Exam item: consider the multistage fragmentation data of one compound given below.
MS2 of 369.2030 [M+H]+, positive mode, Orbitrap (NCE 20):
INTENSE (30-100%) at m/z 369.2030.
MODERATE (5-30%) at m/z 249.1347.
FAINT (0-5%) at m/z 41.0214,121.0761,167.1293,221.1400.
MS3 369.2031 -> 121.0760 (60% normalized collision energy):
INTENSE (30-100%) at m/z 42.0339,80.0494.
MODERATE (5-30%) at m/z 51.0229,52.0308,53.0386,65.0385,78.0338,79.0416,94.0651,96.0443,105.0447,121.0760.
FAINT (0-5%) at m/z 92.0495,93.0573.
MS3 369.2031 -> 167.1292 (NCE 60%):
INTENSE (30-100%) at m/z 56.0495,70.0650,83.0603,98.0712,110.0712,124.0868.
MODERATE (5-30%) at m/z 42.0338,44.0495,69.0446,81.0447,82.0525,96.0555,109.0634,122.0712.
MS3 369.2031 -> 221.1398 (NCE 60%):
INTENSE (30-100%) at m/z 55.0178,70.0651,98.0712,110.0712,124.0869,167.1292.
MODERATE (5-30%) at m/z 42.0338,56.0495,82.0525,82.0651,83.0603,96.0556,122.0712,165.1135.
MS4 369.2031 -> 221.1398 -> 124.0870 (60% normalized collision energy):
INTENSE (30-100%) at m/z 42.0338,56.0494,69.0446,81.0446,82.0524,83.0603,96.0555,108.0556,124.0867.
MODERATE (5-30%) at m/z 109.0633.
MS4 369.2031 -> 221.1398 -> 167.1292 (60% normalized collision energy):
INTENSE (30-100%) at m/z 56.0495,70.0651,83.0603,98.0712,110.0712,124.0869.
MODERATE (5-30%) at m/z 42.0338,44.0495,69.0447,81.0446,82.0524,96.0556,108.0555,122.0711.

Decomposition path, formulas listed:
C19H25N6O2+ -(C12H16N4O2)-> C7H9N2+
C19H25N6O2+ -(C11H10N2O2)-> C8H15N4+
C19H25N6O2+ -(C8H8N2O)-> C11H17N4O+ -(C5H7NO)-> C6H10N3+
C19H25N6O2+ -(C8H8N2O)-> C11H17N4O+ -(C3H2O)-> C8H15N4+
Formula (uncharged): C19H24N6O2
2D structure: CN1C(=O)CC(C(=O)N2CCN(c3nccn3C)CC2)C1c1cccnc1
